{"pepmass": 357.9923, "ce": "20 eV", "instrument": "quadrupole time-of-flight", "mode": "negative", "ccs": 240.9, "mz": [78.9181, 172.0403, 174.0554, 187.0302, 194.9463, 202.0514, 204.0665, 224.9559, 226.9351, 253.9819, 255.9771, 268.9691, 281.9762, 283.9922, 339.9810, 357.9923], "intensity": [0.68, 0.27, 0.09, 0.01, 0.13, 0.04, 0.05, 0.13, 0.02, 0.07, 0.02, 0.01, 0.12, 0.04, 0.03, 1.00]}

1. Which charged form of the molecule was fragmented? [M-H]-
2. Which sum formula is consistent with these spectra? C13H14BrNO6
3. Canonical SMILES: COCCN(CC(=O)O)C(=O)c1cc(Br)c2c(c1)OCO2
